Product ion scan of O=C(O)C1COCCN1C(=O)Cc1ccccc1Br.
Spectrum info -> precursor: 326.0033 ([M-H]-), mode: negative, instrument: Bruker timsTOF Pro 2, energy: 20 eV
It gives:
│ mass │ abundance │
│ 78.9181 │ 0.028 │
│ 130.0506 │ 1.000 │
│ 168.9658 │ 0.289 │
│ 194.9449 │ 0.103 │
│ 212.9556 │ 0.023 │
│ 282.0131 │ 0.159 │
│ 326.0022 │ 0.092 │
Ion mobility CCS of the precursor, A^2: 188.7
